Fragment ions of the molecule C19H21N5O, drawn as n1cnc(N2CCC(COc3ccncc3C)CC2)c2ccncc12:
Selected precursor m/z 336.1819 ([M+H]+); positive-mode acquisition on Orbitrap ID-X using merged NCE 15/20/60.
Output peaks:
W, 0-5%: [69.0698 [C5H9+]	147.0665 [C7H7N4+]	79.0541 [C6H7+]	130.0399 [C7H4N3+]]
M, 5-30%: [159.0665 [C8H7N4+]	336.1824 [C19H22N5O+]	110.0599 [C6H8NO+]	199.0979 [C11H11N4+]	81.0697 [C6H9+]	173.0822 [C9H9N4+]]
S, 30-100%: [227.1292 [C13H15N4+]]
